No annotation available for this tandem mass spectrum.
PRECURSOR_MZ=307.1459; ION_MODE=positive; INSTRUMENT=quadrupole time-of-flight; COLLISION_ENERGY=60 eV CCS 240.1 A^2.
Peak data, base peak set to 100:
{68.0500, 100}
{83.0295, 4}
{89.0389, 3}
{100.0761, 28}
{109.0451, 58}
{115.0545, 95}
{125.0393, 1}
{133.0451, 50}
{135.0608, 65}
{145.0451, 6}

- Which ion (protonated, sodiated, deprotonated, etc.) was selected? [M+H]+
- How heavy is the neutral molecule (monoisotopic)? 306.1380
- Give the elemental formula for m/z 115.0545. C9H7+
- Proposed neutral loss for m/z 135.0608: C7H12N2O3
- List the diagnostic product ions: 109.0451 = fluorobenzyl
- Best-fit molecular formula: C16H19FN2O3
- Double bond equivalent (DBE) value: 8
- Contained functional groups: amide; methoxy; benzene ring; pyrrolidine; aryl fluoride
- Translate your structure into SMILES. COC1CC(C(N)=O)N(C(=O)CC=Cc2ccc(F)cc2)C1
